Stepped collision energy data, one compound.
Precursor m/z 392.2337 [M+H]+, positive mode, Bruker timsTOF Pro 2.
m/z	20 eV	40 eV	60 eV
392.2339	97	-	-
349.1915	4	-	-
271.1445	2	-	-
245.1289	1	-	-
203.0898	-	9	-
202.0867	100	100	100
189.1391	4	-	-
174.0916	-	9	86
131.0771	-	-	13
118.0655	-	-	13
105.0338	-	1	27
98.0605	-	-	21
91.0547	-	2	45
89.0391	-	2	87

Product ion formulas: 202.0867 C12H12NO2+, 174.0916 C11H12NO+, 118.0655 C8H8N+, 105.0338 C7H5O+, 98.0605 C5H8NO+, 91.0547 C7H7+, 89.0391 C7H5+
What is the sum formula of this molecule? C24H29N3O2
Candidate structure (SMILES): Cc1ccc(C)c(N2CCN(C(=O)c3ccc(CN4CCCC4=O)cc3)CC2)c1
What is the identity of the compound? 1-({4-[4-(2,5-dimethylphenyl)piperazine-1-carbonyl]phenyl}methyl)pyrrolidin-2-one
